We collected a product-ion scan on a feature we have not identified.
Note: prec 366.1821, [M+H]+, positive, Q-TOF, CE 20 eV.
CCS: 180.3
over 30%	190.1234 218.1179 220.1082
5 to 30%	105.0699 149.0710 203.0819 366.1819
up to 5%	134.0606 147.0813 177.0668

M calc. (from [M+H]+): 366.1821 - 1.0073 = 365.1748 Da
Neutral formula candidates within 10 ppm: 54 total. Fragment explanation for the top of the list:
C14H23N9OS +0.5 ppm, 100%
C18H24FN3O4 -0.7 ppm, 100%
C21H23N3O3 +2.4 ppm, 100%
Equal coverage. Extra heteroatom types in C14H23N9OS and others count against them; C21H23N3O3 stands (+2.4 ppm, RDBE 12).
Formulas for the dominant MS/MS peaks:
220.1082 C11H14N3O2+, loss of C10H10O
203.0819 C11H11N2O2+, loss of C10H13NO
190.1234 C12H16NO+, loss of C9H8N2O2
149.0710 C8H9N2O+, loss of C13H15NO2
147.0813 C10H11O+, loss of C11H13N3O2
105.0699 C8H9+, loss of C13H15N3O3
Assigned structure COc1ccccc1-c1noc(C(C)NC(=O)CC(C)c2ccccc2)n1; molecular formula C21H23N3O3.
